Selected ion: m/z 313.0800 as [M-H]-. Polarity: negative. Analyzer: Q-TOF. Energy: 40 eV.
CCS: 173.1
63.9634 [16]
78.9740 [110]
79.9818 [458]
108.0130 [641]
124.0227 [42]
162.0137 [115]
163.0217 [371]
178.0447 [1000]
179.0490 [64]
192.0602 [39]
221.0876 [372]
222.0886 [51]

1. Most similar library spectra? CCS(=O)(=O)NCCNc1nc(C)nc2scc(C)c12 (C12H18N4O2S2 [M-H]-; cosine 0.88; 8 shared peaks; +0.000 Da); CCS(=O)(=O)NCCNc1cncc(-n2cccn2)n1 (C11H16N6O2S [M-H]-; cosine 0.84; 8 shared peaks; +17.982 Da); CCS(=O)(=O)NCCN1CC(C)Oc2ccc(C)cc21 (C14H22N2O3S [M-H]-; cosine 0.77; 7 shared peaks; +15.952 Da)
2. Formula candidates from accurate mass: C10H12F2N8S (-0.3 ppm), C12H18N4O2S2 (+0.5 ppm), C9H19FN4O3S2 (-3.1 ppm), C12H13ClF2N6 (+4.6 ppm), C11H22O6S2 (+4.8 ppm); 63 CHNOPSFCl formulas within 10 ppm
3. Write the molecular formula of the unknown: C12H18N4O2S2
4. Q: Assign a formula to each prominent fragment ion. 178.0447 C8H8N3S-, 108.0130 C2H6NO2S-, 79.9818 H2NO2S-
5. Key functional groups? sulfonamide; thiophene; pyrimidine
6. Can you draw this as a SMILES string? CCc1cc2c(NCCNS(=O)(=O)CC)ncnc2s1
